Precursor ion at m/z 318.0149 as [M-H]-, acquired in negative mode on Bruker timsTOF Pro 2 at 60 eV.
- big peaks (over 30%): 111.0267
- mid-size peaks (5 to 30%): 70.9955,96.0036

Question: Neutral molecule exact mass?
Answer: 319.0216
Question: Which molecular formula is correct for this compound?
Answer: C11H14ClN3O2S2
Question: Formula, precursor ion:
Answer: C11H13ClN3O2S2-
Question: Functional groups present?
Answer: sulfonamide, thiophene, pyrazole, aryl chloride
Question: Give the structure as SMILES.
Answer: s1c(S(=O)(=O)Nc2c(Cl)c(C)nn2C)cc(C)c1C
